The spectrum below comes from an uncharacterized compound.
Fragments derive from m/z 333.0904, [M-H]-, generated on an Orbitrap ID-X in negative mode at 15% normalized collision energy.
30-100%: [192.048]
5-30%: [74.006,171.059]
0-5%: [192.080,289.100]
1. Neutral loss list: CO2 (carbon dioxide) to 289.100
2. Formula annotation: C16H18N2O4S
3. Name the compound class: Amino acids, peptides, and analogues
4. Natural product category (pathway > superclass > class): Amino acids and Peptides / β-lactams
5. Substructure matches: carboxylic acid, amide, lactam, thioether, benzene ring
6. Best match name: penicillin g
7. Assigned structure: CC1(C)SC2C(NC(=O)Cc3ccccc3)C(=O)N2C1C(=O)O
